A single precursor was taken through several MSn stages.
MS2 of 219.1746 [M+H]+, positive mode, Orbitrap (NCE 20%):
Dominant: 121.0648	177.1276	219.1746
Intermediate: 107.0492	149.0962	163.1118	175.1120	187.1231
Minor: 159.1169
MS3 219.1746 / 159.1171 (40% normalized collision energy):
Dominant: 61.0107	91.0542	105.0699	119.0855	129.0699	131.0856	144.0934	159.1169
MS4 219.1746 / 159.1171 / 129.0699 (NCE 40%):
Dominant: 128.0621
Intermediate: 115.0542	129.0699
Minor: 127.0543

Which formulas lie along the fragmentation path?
C15H23O+, minus C3H8O gives C12H15+, minus C2H6 gives C10H9+
- Proposed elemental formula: C15H22O
- Which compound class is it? Prenol lipids / Sesquiterpenoids
- Metabolite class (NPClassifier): Terpenoids / Sesquiterpenoids
- SMILES: CC1CCCC2=CC(=O)C3C(C3(C)C)C21C
- Putative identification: Aristolone
